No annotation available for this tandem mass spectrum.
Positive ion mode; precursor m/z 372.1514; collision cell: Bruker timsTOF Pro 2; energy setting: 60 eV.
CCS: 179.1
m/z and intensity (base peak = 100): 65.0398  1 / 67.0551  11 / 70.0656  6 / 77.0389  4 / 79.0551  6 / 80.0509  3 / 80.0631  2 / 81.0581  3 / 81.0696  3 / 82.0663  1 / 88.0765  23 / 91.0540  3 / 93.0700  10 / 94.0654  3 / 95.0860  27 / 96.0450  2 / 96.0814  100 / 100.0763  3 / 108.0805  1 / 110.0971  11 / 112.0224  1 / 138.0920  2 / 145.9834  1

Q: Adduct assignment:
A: [M+H]+
Q: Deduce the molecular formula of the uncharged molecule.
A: C17H26ClN3O2S
Q: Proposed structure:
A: O1CCN(C2(CC)CCN(C(=O)Nc3c(C)csc3Cl)CC2)CC1
